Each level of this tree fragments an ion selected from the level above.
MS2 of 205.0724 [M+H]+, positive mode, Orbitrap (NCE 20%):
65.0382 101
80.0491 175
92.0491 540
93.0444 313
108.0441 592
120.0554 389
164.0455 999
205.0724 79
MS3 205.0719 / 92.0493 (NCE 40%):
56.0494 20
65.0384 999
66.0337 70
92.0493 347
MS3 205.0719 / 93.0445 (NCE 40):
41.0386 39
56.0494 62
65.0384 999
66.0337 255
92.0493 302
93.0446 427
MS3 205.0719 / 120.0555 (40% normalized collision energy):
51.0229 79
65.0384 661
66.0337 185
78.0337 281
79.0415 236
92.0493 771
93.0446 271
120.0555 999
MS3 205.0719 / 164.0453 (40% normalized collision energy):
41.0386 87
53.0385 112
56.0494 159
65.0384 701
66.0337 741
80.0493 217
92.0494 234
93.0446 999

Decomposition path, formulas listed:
C9H9N4O2+, minus C2H3N gives C7H6N3O2+
Question: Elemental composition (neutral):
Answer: C9H8N4O2
Question: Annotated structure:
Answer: Cc1nn(-c2cccnc2)nc1C(=O)O
